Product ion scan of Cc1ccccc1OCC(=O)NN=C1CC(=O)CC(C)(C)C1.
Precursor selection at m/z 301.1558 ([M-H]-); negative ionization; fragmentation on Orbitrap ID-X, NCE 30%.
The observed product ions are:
idx	Product m/z	Relative	Annotation
1	107.0496	1000	C7H7O-
2	137.0964	484
3	123.0808	107	C8H11O-
